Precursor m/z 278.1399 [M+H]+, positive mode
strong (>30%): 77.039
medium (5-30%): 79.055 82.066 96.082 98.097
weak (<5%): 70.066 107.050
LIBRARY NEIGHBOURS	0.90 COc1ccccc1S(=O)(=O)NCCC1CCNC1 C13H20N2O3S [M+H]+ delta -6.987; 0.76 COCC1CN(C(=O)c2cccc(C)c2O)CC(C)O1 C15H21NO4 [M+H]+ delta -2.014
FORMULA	C15H19NO4
DIAGNOSTIC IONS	77.039 = phenyl
SMILES	CC1CCCN(C(=O)COc2ccccc2)C1C(=O)O
NAME	3-methyl-1-(2-phenoxyacetyl)piperidine-2-carboxylic acid
INSTRUMENT	Bruker timsTOF Pro 2
COLLISION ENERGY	60 eV
